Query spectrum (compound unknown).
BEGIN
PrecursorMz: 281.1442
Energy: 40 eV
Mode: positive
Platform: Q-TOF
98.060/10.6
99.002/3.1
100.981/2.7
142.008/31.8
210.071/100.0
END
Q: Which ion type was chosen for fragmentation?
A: [M+H]+
Q: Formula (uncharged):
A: C13H20N4OS
Q: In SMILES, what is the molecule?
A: C=CCN(C)C(=O)Nc1nnc(CC2CCCC2)s1
